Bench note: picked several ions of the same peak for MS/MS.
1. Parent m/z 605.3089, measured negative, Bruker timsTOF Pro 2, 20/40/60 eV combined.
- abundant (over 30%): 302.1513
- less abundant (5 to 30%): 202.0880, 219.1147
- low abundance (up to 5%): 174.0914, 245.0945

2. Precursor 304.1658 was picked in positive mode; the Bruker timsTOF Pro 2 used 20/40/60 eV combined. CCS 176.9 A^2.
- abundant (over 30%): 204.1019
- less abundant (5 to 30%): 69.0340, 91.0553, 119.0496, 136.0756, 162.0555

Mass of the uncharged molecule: 303.1581 from 605.3089 as [2M-H]-, 303.1585 from 304.1658 as [M+H]+.
What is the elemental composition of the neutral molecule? C16H21N3O3. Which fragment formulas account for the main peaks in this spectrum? from the [2M-H]- precursor, 302.1513 C16H20N3O3-; 219.1147 C12H15N2O2-; 202.0880 C12H12NO2-. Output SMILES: C(=O)(NC1CC1)NC(C)c1ccc2c(c1)OC(CC)C(=O)N2.
